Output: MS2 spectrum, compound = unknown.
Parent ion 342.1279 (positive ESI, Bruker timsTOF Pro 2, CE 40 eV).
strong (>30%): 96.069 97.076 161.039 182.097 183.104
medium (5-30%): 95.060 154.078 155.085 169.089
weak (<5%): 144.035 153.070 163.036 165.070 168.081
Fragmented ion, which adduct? [M+H]+
Neutral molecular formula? C18H19N3O2S
Inferred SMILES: Cc1n[nH]c(C)c1S(=O)(=O)N(C)c1ccc(-c2ccccc2)cc1
Exam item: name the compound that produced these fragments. N-{[1,1'-biphenyl]-4-yl}-N,3,5-trimethyl-1H-pyrazole-4-sulfonamide
